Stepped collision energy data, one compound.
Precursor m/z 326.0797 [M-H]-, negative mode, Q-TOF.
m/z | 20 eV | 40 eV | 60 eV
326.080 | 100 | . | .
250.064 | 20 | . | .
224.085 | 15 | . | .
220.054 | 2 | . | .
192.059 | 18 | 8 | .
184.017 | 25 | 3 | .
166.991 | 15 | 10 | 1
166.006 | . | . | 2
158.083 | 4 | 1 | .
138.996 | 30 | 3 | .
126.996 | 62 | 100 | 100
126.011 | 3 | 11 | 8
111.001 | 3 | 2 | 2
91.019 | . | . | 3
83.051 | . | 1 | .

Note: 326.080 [C15H17ClNO5-] is the top peak at low CE, replaced by 126.996 [C6H4ClO-] once the energy is high.
MS2 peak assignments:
250.064 C13H13ClNO2-; 224.085 C12H15ClNO-; 192.059 C11H11ClN-; 184.017 C8H7ClNO2-; 166.991 C8H4ClO2-; 138.996 C7H4ClO-; 126.996 C6H4ClO-
Empirical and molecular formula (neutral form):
C15H18ClNO5
Enter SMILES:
O=C(O)C1(COC)CCN(C(=O)COc2ccc(Cl)cc2)C1
